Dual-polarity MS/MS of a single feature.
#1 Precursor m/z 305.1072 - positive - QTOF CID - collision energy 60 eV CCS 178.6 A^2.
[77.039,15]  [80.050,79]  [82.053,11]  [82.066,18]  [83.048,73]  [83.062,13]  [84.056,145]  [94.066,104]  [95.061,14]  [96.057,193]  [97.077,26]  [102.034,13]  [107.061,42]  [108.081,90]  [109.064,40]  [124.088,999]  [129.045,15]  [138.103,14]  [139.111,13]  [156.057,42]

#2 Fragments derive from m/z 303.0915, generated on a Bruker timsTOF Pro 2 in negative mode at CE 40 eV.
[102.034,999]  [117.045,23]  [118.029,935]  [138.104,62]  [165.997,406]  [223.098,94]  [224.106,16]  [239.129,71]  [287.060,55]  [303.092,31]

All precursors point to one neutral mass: 304.0999 from 305.1072 as [M+H]+; 304.0988 from 303.0915 as [M-H]-.
1. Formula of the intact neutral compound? C14H16N4O2S
2. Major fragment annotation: from the [M-H]- precursor, 287.060 C13H11N4O2S-, 165.997 C7H4NO2S-, 138.104 C7H12N3-, 102.034 C7H4N-
3. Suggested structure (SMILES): CC(C)(C)c1cc(NS(=O)(=O)c2ccc(C#N)cc2)[nH]n1
